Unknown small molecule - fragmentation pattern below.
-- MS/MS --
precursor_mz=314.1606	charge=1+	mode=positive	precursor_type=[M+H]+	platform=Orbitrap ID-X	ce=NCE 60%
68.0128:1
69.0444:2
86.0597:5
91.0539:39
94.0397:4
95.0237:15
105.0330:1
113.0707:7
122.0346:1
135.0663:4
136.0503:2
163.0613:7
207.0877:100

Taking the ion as [M+H]+, the neutral mass is 314.1606 - 1.0073 = 313.1533 Da.
Even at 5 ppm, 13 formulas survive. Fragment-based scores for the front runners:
C16H27NOS2 -0.3 ppm, 81%
C16H19N5O2 -1.8 ppm, 100%
C15H23NO6 +2.5 ppm, 77%
C8H21ClFN9O -2.7 ppm, 60%
C13H28FNO2S2 -3.9 ppm, 59%
Unlike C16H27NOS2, C16H19N5O2 can explain m/z 94.0397, namely as C4H4N3+.
Record: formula C16H19N5O2; mass accuracy -1.8 ppm; RDBE 10; chosen by fragment support.
Peak-by-peak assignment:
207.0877 C9H11N4O2+, loss of C7H9N
163.0613 C7H7N4O+, loss of C9H13NO
94.0397 C4H4N3+, loss of C12H16N2O2
91.0539 C7H7+, loss of C9H13N5O2; benzyl/tropylium
86.0597 C4H8NO+, loss of C12H12N4O
The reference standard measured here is 4-AMINO-N-BENZYL-2-(MORPHOLIN-4-YL)PYRIMIDINE-5-CARBOXAMIDE, C16H19N5O2, c1nc(N2CCOCC2)nc(N)c1C(=O)NCc1ccccc1.
